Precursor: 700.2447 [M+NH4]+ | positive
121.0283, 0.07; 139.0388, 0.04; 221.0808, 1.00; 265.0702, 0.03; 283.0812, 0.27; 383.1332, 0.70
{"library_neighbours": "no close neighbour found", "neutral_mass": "682.2109", "formula": "C31H38O17", "fragments": "383.1332 C18H23O9+, 283.0812 C13H15O7+, 221.0808 C12H13O4+, 139.0388 C7H7O3+, 121.0283 C7H5O2+", "class": "Cinnamic acids and derivatives / Hydroxycinnamic acids and derivatives", "groups": "ester, phenol, alcohol, methoxy, glycoside, benzene ring", "name": "Tenuifoliside A", "smiles": "COc1cc(C=CC(=O)OC2C(O)C(CO)OC2(CO)OC2OC(COC(=O)c3ccc(O)cc3)C(O)C(O)C2O)cc(OC)c1OC", "main_genus": "Polygala", "instrument": "Orbitrap ID-X", "collision_energy": "NCE 20"}
